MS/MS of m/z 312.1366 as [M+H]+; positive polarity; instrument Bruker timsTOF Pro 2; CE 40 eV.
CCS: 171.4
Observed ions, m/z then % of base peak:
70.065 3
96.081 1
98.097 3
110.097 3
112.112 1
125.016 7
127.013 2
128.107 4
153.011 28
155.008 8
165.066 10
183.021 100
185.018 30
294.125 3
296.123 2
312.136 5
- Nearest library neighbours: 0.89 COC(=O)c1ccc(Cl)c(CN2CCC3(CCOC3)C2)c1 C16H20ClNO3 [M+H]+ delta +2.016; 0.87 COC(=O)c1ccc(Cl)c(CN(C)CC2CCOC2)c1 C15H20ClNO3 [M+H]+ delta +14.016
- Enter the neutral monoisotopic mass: 311.1288
- State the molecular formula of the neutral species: C16H22ClNO3
- Which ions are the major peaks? 294.125 C16H21ClNO2+, 183.021 C9H8ClO2+, 153.011 C8H6ClO+, 128.107 C7H14NO+, 125.016 C7H6Cl+
- What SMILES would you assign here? COC(=O)c1ccc(Cl)c(CN2CCCC(C)(CO)C2)c1
- Give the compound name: methyl 4-chloro-3-{[3-(hydroxymethyl)-3-methylpiperidin-1-yl]methyl}benzoate
